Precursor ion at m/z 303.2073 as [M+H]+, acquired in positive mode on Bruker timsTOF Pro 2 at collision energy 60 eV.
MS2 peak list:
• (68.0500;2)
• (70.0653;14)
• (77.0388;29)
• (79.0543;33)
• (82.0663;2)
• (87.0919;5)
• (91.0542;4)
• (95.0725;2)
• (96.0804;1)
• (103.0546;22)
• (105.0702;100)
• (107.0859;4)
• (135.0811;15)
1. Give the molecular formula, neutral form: C18H26N2O2
2. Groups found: amide; methoxy; tertiary amine; benzene ring; pyrrolidine
3. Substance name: N-[1-(cyclopropylmethyl)pyrrolidin-3-yl]-2-(2-methoxy-5-methylphenyl)acetamide
4. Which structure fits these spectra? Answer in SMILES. COc1ccc(C)cc1CC(=O)NC1CCN(CC2CC2)C1
